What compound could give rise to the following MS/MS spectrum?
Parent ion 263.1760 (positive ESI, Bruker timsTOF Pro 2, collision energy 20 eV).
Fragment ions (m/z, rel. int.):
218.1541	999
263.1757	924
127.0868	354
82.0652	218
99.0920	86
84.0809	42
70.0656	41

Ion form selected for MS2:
[M+H]+
Determine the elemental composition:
C15H22N2O2
Can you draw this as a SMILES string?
NC(=O)CN1CCC(OCCCc2ccccc2)C1
Known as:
2-[3-(3-phenylpropoxy)pyrrolidin-1-yl]acetamide
